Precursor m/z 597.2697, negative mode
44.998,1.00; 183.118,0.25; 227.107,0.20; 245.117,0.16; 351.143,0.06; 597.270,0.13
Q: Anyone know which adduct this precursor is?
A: [M+HCOO]-
Q: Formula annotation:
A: C32H40O8
Q: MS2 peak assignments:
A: 245.117 C15H17O3-, 227.107 C15H15O2-, 44.998 CHO2-
Q: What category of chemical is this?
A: Lipids and lipid-like molecules / Prenol lipids
Q: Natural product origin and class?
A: Terpenoids > Sesquiterpenoids
Q: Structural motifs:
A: ester; lactone; alcohol
Q: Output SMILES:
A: C=C1C(=O)OC2C1CCC(C)(O)C13C=CC(C)(C21)C1(C3)C(=O)OC2C3C(C)=CCC3C(C)(O)CC(OC(C)=O)C21
Q: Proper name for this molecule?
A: Handelin
Q: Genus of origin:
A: Chrysanthemum
Q: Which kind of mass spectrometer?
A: Orbitrap ID-X
Q: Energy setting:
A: stepped or merged NCE 20/30/60
